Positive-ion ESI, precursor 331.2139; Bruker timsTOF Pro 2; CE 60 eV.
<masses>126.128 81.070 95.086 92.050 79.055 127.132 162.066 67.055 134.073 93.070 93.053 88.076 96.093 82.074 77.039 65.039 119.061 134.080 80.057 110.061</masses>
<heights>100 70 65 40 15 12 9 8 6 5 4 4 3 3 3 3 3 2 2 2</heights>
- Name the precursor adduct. [M+H]+
- Which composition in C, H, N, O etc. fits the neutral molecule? C18H26N4O2
- Write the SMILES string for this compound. Cc1ccnc(-c2noc(CNC(CCO)C3CCCCC3)n2)c1
